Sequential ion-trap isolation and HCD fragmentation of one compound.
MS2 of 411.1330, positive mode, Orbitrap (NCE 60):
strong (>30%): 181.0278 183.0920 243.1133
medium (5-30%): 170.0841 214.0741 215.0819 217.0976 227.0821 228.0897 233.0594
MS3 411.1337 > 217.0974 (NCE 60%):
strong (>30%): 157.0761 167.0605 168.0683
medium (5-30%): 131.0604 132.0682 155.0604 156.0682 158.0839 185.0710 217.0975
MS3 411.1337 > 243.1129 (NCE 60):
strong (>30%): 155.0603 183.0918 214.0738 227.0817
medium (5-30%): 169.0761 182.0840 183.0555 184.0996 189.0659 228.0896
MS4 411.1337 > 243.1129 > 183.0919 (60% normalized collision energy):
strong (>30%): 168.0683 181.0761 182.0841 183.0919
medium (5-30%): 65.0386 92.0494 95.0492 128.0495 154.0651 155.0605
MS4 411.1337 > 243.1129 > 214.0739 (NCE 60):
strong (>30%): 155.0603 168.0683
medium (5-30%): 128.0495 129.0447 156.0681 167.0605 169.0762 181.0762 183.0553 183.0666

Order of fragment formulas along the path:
C20H20ClN6O2+ -(C8H7ClN4)-> C12H13N2O2+
C20H20ClN6O2+ -(C6H5ClN4)-> C14H15N2O2+ -(C2H4O2)-> C12H11N2+
C20H20ClN6O2+ -(C6H5ClN4)-> C14H15N2O2+ -(C2H5)-> C12H10N2O2+
ADDUCT	[M+H]+
FORMULA	C20H19ClN6O2
SMILES	COC(=O)c1ccc2nc(C3CCN(c4ncnc5[nH]cc(Cl)c45)CC3)[nH]c2c1
